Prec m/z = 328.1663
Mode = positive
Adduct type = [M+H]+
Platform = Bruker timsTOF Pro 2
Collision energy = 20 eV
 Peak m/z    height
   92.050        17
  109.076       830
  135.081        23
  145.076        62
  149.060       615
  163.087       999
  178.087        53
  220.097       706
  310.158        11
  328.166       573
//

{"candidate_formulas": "C12H27Cl2N5O (-0.7 ppm), C18H21N3O3 (+2.2 ppm), C12H22N7O2P (+5.4 ppm), C14H27ClFNO4 (-6.8 ppm); 36 CHNOPSFCl formulas within 10 ppm", "formula": "C18H21N3O3", "precursor_ion": "C18H22N3O3+", "smiles": "N(CCC(=O)Nc1ccc(C)cn1)C(=O)c1ccc(C)c(OC)c1"}
